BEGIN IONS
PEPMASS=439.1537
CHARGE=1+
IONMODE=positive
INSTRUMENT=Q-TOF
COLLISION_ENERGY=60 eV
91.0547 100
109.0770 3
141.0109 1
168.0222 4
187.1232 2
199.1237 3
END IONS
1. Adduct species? [M+H]+
2. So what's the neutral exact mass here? 438.1459
3. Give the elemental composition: C23H23ClN4O3
4. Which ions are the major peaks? 168.0222 C8H7ClNO+; 109.0770 C6H9N2+; 91.0547 C7H7+
5. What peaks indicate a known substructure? 91.0547 = benzyl/tropylium
6. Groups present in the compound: amide; lactam; benzene ring; pyrazole; aryl chloride
7. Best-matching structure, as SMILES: Cc1nn(Cc2ccccc2)c(C)c1CNC(=O)CN1C(=O)COc2ccc(Cl)cc21
